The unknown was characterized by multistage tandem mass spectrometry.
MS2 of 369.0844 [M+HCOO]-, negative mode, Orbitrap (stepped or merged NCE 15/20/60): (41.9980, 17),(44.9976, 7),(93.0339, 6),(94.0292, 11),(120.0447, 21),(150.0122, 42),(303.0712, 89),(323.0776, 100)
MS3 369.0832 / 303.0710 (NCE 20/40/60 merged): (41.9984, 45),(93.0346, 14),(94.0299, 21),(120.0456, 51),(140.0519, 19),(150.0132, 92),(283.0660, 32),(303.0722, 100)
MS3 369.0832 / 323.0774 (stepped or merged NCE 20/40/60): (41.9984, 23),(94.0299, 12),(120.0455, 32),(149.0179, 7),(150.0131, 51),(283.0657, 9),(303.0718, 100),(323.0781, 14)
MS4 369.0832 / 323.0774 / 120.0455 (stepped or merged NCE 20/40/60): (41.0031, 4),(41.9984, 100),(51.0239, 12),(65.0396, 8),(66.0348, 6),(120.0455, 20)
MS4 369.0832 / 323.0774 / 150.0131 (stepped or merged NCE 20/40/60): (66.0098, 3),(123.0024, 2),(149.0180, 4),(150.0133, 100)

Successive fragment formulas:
C15H15F2N4O3S-, minus CH2O2 gives C14H13F2N4OS-, minus C7H7F2N3S gives C7H6NO-
C15H15F2N4O3S-, minus CH2O2 gives C14H13F2N4OS-, minus C8H9F2NO gives C6H4N3S-
formula: C14H14F2N4OS
smiles: O=C(NC1CN(c2ncnc3ccsc23)C1)C1CC(F)(F)C1
